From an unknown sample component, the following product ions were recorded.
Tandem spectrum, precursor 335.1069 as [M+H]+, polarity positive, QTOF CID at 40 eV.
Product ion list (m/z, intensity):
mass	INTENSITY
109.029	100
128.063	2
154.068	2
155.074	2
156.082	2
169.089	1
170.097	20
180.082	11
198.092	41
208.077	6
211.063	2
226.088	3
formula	C16H18N2O4S
smiles	c1(C(=O)N2CCc3ccc(S(=O)(=O)NCC)cc32)ccoc1C
